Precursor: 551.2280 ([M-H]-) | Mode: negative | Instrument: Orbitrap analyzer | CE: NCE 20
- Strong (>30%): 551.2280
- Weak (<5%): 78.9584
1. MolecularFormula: C32H32N4O5
